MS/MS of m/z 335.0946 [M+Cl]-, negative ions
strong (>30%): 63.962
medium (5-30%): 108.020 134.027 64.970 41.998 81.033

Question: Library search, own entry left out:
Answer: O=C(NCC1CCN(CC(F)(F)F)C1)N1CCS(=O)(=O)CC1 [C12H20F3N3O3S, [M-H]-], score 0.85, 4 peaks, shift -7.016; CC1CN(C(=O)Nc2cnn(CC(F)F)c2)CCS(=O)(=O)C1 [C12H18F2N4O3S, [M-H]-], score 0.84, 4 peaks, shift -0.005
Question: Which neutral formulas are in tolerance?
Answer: C12H20N4O3S (-1.4 ppm), C13H13FN8 (+1.6 ppm), C12H26ClO4P (-1.7 ppm), C13H21N2O4P (+4.3 ppm); 18 CHNOPSFCl formulas within 5 ppm
Question: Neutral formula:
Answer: C12H20N4O3S
Question: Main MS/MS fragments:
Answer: 134.027 C4H8NO2S-; 108.020 C4H2N3O-; 63.962 O2S-
Question: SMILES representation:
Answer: CC(C)(C)n1cc(NC(=O)N2CCS(=O)(=O)CC2)cn1
Question: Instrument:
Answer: Orbitrap ID-X
Question: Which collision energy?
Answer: NCE 60
